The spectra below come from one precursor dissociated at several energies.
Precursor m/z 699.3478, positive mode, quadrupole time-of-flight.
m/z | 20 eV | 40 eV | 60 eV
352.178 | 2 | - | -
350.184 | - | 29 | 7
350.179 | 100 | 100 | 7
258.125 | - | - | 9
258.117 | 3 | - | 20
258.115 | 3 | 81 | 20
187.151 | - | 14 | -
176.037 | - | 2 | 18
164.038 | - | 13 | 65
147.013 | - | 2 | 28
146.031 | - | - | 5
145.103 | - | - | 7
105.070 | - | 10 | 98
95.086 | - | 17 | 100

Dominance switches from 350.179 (C19H28NO3S+) to 95.086 (C7H11+) across the collision energy range.
1. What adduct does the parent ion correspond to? [2M+H]+
2. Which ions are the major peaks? 350.179 C19H28NO3S+; 258.117 C12H20NO3S+; 258.115 C12H20NO3S+; 176.037 C6H10NO3S+; 164.038 C5H10NO3S+; 147.013 C5H7O3S+; 105.070 C8H9+; 95.086 C7H11+
3. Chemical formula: C19H27NO3S
4. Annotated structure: S1(=O)(=O)CCC(C(=O)NCC2(c3ccccc3C)CCCCC2)C1
